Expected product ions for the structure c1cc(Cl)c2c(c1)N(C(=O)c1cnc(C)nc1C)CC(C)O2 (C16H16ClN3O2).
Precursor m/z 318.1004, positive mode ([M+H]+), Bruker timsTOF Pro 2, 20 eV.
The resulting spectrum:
135.056 <10>
260.048 <12>
277.075 <100>
318.101 <33>
CCS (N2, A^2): 173.6
